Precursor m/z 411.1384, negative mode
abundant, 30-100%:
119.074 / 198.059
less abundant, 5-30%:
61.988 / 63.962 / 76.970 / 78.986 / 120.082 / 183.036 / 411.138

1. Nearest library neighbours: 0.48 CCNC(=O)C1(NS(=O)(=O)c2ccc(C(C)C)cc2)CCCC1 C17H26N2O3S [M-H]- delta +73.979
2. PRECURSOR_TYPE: [M-H]-
3. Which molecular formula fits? C22H24N2O4S
4. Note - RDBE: 12
5. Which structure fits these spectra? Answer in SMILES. Cc1ccc(N(Cc2ccc(C(=O)NCc3ccco3)cc2)S(C)(=O)=O)cc1C
6. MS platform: Orbitrap ID-X, MSn scans merged into one pseudo-MS2
7. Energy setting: NCE 20/30/40/60 merged
